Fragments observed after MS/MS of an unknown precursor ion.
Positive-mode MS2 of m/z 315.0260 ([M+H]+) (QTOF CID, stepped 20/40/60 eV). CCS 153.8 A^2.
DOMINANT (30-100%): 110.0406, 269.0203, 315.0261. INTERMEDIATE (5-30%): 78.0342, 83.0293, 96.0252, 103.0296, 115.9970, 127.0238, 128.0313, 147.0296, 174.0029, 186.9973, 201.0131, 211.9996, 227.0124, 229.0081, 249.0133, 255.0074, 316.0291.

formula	C9H9F3N2O5S
smiles	O=C(O)C(O)CNS(=O)(=O)c1cccnc1C(F)(F)F
